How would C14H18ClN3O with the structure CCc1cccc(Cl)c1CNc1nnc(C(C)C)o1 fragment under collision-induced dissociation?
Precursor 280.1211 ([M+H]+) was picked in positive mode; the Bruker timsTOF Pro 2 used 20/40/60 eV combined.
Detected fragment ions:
m/z;Abundance;ion
91.0547;29;C7H7+
115.0547;52;C9H7+
117.0704;35;C9H9+
125.0158;4;C7H6Cl+
151.0314;8;C9H8Cl+
153.0472;100;C9H10Cl+
280.1217;29;C14H19ClN3O+
Collision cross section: 164.0
